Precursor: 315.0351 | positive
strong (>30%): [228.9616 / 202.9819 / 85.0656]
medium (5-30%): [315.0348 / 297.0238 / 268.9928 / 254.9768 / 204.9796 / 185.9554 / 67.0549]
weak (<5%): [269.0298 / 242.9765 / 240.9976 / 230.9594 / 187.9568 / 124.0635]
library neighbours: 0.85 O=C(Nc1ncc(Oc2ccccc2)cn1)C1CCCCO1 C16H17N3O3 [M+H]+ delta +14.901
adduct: [M+H]+
neutral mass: 314.0266
formula: C12H15BrN2O3
groups: amide, methoxy, pyridine, aryl bromide
smiles: COc1cc(NC(=O)C2CCCCO2)ncc1Br
instrument: Bruker timsTOF Pro 2
collision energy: 40 eV
